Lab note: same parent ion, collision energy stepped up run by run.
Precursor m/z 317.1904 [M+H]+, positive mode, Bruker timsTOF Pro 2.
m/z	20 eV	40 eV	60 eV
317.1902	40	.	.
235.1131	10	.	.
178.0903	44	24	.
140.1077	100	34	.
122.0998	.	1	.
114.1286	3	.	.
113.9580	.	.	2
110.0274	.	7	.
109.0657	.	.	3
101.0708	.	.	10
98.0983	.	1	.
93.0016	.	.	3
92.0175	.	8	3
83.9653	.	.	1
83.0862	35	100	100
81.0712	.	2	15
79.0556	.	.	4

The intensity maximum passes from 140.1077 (C8H14NO+) at low energy to 83.0862 (C6H11+) at high energy.
Question: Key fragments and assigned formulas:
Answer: 178.0903 C7H16NO2S+, 140.1077 C8H14NO+, 101.0708 C4H9N2O+, 83.0862 C6H11+, 81.0712 C6H9+
Question: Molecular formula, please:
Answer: C15H28N2O3S
Question: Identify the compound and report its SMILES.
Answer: C1(CS(=O)(=O)CCNC(=O)N(C)C2CCCCC2)CCC1
